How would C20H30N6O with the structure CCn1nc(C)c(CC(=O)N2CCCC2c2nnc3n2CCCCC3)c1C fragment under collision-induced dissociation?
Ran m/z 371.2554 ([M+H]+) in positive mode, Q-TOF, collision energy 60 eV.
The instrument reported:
{68.0498, 4}(C4H6N+) {70.0651, 9}(C4H8N+) {83.0482, 4}(C5H7O+) {96.0560, 18}(C4H6N3+) {108.0684, 3}(C6H8N2+) {109.0765, 88}(C6H9N2+) {134.0715, 6}(C7H8N3+) {136.0633, 3} {137.0716, 8}(C7H9N2O+) {137.1079, 100}(C8H13N2+) {138.1039, 70}(C7H12N3+) {148.0878, 2}(C8H10N3+) {165.1027, 42}(C9H13N2O+) {190.1345, 10}(C11H16N3+)
